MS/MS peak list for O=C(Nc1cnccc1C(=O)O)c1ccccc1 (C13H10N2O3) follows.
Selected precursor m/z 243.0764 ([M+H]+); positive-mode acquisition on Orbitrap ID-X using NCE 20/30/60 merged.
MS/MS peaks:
mass/charge   Intensity (%) annotation
53.0383       4
77.0382       9             C6H5+
78.0335       7             C5H4N+
95.0488       59
96.0442       43            C5H6NO+
105.0333      66            C7H5O+
105.0443      12            C6H5N2+
121.0395      15            C6H5N2O+
140.0341      5
199.0864      39            C12H11N2O+
243.0760      100           C13H11N2O3+
